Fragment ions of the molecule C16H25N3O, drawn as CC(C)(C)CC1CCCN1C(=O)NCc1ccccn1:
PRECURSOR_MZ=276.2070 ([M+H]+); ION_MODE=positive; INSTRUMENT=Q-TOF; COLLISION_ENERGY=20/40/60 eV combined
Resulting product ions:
DOMINANT (over 30%): m/z 92.051 [C6H6N+],135.056 [C7H7N2O+],142.160 [C9H20N+]
INTERMEDIATE (5 to 30%): m/z 168.139 [C10H18NO+],276.208 [C16H26N3O+]
MINOR (up to 5%): m/z 83.087 [C6H11+],98.061 [C5H8NO+],112.077 [C6H10NO+],126.092 [C7H12NO+]
